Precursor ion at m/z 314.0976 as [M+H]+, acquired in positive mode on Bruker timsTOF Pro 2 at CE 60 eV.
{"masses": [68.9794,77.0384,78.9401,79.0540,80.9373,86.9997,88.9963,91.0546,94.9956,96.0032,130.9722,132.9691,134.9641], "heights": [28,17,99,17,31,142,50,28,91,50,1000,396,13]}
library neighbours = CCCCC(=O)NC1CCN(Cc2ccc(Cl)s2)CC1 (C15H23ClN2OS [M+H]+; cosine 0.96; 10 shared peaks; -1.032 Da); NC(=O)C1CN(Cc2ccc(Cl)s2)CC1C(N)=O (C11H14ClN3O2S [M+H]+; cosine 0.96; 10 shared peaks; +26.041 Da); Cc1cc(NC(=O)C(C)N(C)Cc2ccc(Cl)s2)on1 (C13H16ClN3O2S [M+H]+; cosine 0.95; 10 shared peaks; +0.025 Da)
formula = C15H20ClNO2S
smiles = CN(Cc1ccc(Cl)s1)C(=O)CC1CC(O)C12CCC2
